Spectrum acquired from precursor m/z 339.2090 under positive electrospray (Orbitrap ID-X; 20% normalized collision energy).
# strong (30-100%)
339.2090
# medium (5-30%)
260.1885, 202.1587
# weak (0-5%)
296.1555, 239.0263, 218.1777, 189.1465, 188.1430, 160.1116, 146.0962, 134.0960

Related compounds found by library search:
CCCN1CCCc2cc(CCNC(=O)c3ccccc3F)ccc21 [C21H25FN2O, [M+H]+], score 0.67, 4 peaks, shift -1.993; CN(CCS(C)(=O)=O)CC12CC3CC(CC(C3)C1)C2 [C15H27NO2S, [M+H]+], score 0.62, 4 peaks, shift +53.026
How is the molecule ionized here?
[M+H]+
Molecule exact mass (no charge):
338.2028
Assigned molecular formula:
C18H30N2O2S
What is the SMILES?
CCCN1CCCc2cc(CCNS(=O)(=O)CC(C)C)ccc21
